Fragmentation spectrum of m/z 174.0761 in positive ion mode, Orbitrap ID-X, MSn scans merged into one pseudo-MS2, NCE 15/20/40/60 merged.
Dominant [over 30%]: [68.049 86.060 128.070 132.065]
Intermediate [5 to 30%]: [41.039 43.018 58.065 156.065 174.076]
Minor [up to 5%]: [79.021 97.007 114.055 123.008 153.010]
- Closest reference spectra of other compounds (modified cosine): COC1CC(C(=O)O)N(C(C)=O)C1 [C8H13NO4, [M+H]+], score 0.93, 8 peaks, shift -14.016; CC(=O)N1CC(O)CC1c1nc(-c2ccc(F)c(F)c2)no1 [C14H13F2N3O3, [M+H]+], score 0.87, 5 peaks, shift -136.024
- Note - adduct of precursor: [M+H]+
- Formula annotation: C7H11NO4
- Contained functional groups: carboxylic acid; amide; alcohol; pyrrolidine
- What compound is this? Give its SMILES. C(=O)(O)C1CC(O)CN1C(C)=O
